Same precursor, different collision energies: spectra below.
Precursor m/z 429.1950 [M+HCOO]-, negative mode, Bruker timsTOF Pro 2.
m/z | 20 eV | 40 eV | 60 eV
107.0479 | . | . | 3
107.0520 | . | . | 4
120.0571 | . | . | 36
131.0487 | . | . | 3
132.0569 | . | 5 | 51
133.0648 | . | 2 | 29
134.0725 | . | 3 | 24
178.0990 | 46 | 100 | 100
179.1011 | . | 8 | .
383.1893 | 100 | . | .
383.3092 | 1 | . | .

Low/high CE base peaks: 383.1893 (C21H24FN4O2-) / 178.0990 (C9H12N3O-).
Q: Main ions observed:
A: 383.1893 C21H24FN4O2-, 178.0990 C9H12N3O-, 134.0725 C7H8N3-, 132.0569 C7H6N3-, 120.0571 C6H6N3-
Q: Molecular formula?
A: C21H25FN4O2
Q: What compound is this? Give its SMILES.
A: O=C(Nc1ccc(N2CCOCC2)nc1)NC1(c2ccc(F)cc2)CCCC1
